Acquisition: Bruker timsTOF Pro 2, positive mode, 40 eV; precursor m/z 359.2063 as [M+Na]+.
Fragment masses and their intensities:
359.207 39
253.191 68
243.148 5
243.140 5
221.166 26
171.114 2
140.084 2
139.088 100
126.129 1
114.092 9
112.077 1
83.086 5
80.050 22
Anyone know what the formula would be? C17H28N4O3. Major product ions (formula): 253.191 C14H25N2O2+, 221.166 C13H21N2O+, 139.088 C7H11N2O+, 114.092 C6H12NO+, 80.050 C5H6N+. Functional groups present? amide, methoxy, tertiary amine, pyrrolidine. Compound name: N-cyclohexyl-2-[(2R,4R)-4-methoxy-2-(5-methyl-1,3,4-oxadiazol-2-yl)pyrrolidin-1-yl]-N-methylacetamide. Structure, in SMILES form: COC1CC(c2nnc(C)o2)N(CC(=O)N(C)C2CCCCC2)C1.
